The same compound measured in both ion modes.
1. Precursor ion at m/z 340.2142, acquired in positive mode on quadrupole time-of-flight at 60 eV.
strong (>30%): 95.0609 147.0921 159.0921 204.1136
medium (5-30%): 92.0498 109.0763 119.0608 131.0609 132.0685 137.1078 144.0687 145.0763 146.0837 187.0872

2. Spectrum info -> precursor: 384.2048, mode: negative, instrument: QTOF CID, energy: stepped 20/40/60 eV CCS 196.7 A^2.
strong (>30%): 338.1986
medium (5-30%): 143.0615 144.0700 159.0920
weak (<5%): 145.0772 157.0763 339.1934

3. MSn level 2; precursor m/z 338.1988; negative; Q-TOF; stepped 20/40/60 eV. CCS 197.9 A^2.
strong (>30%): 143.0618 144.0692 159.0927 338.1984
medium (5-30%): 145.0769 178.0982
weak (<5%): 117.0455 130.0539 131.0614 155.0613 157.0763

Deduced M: 339.2069 from 340.2142 as [M+H]+; 339.2066 from 384.2048 as [M+HCOO]-; 339.2061 from 338.1988 as [M-H]-.
{"formula": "C19H25N5O", "fragments": "from the [M-H]- precursor, 178.0982 C9H12N3O-, 159.0927 C10H11N2-, 145.0769 C9H9N2-, 144.0692 C9H8N2-, 143.0618 C9H7N2-", "smiles": "CCc1nc2ccccc2n1CC(=O)NC(c1cnn(C)c1)C(C)C"}
